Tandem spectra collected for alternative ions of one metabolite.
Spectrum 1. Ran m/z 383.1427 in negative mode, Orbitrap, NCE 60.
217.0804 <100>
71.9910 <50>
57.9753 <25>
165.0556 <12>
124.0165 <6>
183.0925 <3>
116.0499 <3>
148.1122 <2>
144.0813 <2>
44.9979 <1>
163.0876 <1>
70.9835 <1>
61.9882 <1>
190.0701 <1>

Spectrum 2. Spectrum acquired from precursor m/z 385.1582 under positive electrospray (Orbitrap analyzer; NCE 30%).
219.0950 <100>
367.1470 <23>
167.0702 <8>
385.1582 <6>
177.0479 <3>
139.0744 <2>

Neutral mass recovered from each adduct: 384.1500 from 383.1427 as [M-H]-, 384.1509 from 385.1582 as [M+H]+.
1. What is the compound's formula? C21H24N2O3S
2. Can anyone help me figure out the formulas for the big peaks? from the [M+H]+ precursor, 367.1470 C21H23N2O2S+, 219.0950 C12H15N2S+, 167.0702 C9H11O3+
3. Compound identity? 3-({[4-(4-isopropylphenyl)-1,3-thiazol-2-yl]amino}carbonyl)bicyclo[2.2.1]heptane-2-carboxylic acid
4. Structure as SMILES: CC(C)c1ccc(-c2csc(NC(=O)C3C4CCC(C4)C3C(=O)O)n2)cc1
